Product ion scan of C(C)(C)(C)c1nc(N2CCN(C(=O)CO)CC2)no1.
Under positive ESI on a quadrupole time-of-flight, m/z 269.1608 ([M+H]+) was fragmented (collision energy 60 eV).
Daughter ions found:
| m/z | rel. int. |
|---|---|
| 68.0489 | 15 |
| 82.0525 | 26 |
| 83.0603 | 100 |
| 84.0556 | 29 |
| 84.0678 | 31 |
| 85.0758 | 54 |
| 97.0765 | 31 |
| 127.0991 | 17 |
CCS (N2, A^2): 170.7
